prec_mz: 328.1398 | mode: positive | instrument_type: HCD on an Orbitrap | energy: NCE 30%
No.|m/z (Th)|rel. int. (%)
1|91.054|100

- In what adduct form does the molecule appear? [M+H]+
- Based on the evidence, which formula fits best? C16H17N5O3
- Formula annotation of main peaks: 91.054 C7H7+
- Elucidated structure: c1(Cn2nnc3c(=O)n(C(C)C(=O)OCC)cnc32)ccccc1
